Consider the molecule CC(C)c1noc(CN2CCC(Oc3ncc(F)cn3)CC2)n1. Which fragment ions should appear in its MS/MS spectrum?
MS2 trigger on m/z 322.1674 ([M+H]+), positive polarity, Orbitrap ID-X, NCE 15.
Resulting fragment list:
96.080   34 (C6H10N+)
166.097   2 (C8H12N3O+)
208.144   100 (C11H18N3O+)
210.104   48 (C10H13FN3O+)
322.168   12 (C15H21FN5O2+)
